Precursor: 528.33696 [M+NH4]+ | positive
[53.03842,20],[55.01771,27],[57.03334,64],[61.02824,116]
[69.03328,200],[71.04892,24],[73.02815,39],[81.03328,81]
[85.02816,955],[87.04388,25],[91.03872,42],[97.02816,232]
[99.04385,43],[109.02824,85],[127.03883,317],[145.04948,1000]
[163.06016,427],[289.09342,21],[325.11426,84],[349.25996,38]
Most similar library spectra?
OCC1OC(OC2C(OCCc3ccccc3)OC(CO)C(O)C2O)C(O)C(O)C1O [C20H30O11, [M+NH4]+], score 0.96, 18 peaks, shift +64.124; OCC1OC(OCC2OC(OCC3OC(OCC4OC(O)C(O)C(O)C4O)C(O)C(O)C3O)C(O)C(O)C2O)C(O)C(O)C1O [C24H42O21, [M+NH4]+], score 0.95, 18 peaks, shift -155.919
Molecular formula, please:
C24H46O11
What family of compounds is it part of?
Fatty acyl glycosides
Give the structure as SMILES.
CCCCCCCCCCCCOC1OC(CO)C(OC2OC(CO)C(O)C(O)C2O)C(O)C1O
MS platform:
Orbitrap ID-X
CE:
NCE 15/20/60 merged
